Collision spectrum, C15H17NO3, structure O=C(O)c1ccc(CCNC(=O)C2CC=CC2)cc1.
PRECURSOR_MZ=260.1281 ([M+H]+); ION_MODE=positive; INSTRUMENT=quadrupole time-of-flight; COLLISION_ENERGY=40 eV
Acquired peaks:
[67.055(2); 77.039(32); 79.055(33); 103.055(88); 105.070(100); 131.049(89); 148.076(2); 149.060(17); 174.055(3)]
CCS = 162.9
